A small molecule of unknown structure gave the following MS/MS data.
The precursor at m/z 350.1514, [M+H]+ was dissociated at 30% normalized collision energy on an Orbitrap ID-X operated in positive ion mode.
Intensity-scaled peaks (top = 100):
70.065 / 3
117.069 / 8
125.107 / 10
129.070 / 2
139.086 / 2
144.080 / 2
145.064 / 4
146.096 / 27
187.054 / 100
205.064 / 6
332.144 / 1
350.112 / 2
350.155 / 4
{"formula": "C17H23N3O3S", "smiles": "Cc1nn(CC)c(C)c1S(=O)(=O)NCC1Cc2ccccc2CO1"}
